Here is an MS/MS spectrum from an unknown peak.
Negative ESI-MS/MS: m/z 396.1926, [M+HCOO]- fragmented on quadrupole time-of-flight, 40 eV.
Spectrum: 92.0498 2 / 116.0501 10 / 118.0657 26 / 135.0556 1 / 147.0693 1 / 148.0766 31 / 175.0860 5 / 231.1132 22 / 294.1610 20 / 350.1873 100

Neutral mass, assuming [M+HCOO]-: 396.1926 - 44.9982 = 351.1944 Da.
10 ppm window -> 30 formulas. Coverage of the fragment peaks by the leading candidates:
C21H25N3O2 -0.8 ppm, 100%
C16H26ClN7 +1.6 ppm, 100%
C14H25N9S -2.7 ppm, 100%
C14H22FN9O +3.6 ppm, 100%
C17H21N9 +6.8 ppm, 100%
The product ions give C21H25N3O2 and C17H21N9 the same support; formula: C21H25N3O2 (-0.8 ppm, RDBE 11).
Breaking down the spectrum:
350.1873 C21H24N3O2-, loss of formic acid from the adduct (CH2O2)
294.1610 C18H20N3O-, loss of C4H6O3
231.1132 C13H15N2O2-, loss of C9H11NO2
148.0766 C9H10NO-, loss of C13H16N2O3
118.0657 C8H8N-, loss of C14H18N2O4
Each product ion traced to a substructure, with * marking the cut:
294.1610 *Nc1cccc(C(=O)NCC(C)N2CCc3ccccc32)c1
231.1132 *C(C)CNC(=O)c1cccc(NC(=O)CC)c1
148.0766 *c1cccc(NC(=O)CC)c1
118.0657 *N1CCc2ccccc21
Candidate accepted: CCC(=O)Nc1cccc(C(=O)NCC(C)N2CCc3ccccc32)c1, C21H25N3O2.
